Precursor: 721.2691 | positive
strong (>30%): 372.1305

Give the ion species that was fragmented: [2M+Na]+. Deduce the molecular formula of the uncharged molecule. C18H18F3N3O. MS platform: Bruker timsTOF Pro 2. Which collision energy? stepped 20/40/60 eV. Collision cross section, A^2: 260.4.
